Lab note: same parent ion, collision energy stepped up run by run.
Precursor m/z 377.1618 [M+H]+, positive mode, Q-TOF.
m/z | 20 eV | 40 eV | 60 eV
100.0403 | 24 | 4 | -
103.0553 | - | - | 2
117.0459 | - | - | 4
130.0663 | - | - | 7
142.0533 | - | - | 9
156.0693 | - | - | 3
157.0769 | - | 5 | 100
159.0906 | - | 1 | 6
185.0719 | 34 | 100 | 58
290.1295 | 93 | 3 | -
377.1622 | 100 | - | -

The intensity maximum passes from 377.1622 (C21H21N4O3+) at low energy to 157.0769 (C10H9N2+) at high energy.
Q: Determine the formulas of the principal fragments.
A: 290.1295 C18H16N3O+; 185.0719 C11H9N2O+; 157.0769 C10H9N2+; 100.0403 C4H6NO2+
Q: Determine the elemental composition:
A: C21H20N4O3
Q: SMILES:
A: c1cc2nc(C)c(C)nc2cc1C(=O)Nc1ccc(CN2CCOC2=O)cc1
